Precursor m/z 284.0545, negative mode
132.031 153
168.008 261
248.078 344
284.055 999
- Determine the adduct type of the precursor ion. [M-H]-
- Formula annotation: C10H12ClN5O3
- Determine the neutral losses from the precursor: ClH (hydrogen chloride) to 248.078
- Write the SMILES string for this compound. Nc1nc(Cl)nc2c1ncn2C1CC(O)C(CO)O1
- Annotated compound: Cladribine
- MS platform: Orbitrap ID-X
- Collision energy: NCE 20
